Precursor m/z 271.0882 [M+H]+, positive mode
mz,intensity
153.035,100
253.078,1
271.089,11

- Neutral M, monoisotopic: 270.0805
- Formula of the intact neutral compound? C15H11FN2O2
- Present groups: amide, methoxy, nitrile, benzene ring, aryl fluoride
- SMILES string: COc1ccc(F)cc1C(=O)Nc1ccc(C#N)cc1
- Which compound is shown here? N-(4-cyanophenyl)-5-fluoro-2-methoxybenzamide
- Which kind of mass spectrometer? Bruker timsTOF Pro 2
- Collision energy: 20 eV
- CCS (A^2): 164.2
